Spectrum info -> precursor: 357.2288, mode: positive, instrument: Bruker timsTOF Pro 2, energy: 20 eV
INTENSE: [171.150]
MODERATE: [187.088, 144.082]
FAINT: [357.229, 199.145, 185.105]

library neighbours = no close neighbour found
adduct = [M+H]+
formula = C20H28N4O2
precursor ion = C20H29N4O2+
fragments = 187.088 C11H11N2O+; 171.150 C9H19N2O+; 144.082 C10H10N+
groups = tertiary amine, urea, benzene ring, indole, piperazine
smiles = O=C(NCCc1cc2ccccc2[nH]1)N1CCN(C2CCOCC2)CC1
name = N-[2-(1H-indol-2-yl)ethyl]-4-(oxan-4-yl)piperazine-1-carboxamide
